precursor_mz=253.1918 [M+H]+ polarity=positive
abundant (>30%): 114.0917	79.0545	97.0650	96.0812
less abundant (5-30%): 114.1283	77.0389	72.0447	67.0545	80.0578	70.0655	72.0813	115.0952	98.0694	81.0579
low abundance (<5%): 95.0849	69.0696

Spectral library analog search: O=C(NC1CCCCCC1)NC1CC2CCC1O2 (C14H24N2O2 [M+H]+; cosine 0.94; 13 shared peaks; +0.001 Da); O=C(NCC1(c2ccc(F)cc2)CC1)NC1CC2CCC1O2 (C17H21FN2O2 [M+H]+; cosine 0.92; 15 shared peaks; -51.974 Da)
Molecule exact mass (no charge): 252.1838
So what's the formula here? C14H24N2O2
Annotated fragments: 114.1283 C7H16N+, 114.0917 C6H12NO+, 97.0650 C6H9O+, 96.0812 C6H10N+, 79.0545 C6H7+, 77.0389 C6H5+, 72.0447 C3H6NO+, 67.0545 C5H7+
Give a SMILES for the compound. CCCC1(CNC(=O)NC2CC3CCC2O3)CC1
MS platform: Bruker timsTOF Pro 2
CE: 40 eV
CCS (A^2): 159.6
